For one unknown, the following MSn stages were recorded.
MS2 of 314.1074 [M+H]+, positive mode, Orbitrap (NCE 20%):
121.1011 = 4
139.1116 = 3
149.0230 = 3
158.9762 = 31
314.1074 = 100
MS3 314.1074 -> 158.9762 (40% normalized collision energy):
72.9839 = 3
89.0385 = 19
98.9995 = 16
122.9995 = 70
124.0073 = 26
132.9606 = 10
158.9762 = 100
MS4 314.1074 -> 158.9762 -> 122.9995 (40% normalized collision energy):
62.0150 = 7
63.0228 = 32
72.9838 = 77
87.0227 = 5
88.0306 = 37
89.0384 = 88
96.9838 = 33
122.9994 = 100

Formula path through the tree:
C16H22Cl2NO+ -(C9H17NO)-> C7H5Cl2+ -(ClH)-> C7H4Cl+
formula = C16H21Cl2NO
smiles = O=C(CCC1CCCCC1)NCc1ccc(Cl)c(Cl)c1
